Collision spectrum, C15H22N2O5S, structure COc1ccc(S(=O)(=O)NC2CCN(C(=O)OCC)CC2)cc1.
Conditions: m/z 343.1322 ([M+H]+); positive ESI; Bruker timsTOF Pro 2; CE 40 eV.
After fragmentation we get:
84.081 100 (C5H10N+); 128.071 52 (C6H10NO2+); 107.050 43 (C7H7O+); 171.011 42 (C7H7O3S+); 123.044 27 (C7H7O2+); 77.039 20 (C6H5+); 112.112 15 (C7H14N+); 135.055 10 (C7H7N2O+); 92.026 8 (C6H4O+); 82.065 5 (C5H8N+); 156.102 5 (C8H14NO2+); 79.055 3 (C6H7+); 173.010 3; 74.024 2 (C2H4NO2+)
Ion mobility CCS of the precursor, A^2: 173.1
